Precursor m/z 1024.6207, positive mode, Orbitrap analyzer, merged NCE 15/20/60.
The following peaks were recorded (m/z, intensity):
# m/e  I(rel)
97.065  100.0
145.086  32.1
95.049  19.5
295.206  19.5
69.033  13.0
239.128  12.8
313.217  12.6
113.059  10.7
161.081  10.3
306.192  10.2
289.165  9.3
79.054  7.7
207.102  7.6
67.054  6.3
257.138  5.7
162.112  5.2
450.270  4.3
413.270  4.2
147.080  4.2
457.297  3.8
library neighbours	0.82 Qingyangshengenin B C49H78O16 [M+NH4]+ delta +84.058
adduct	[M+NH4]+
formula	C54H86O17
class	Steroidal glycosides
np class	Terpenoids; Steroids; Pregnane steroids
smiles	CC=C(C)C(=O)OC1CC2C(CC=C3CC(OC4CC(OC)C(OC5CC(OC)C(OC6CC(OC)C(OC7CC(OC)C(O)C(C)O7)C(C)O6)C(C)O5)C(C)O4)CCC32C)C2(O)CCC(C(C)=O)C12C
main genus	Hoodia
